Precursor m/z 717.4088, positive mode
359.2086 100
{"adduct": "[2M+H]+", "formula": "C19H26N4O3", "fragments": "359.2086 C19H27N4O3+", "rdbe": "9", "instrument": "Bruker timsTOF Pro 2", "collision_energy": "20 eV", "ccs": "287.7"}
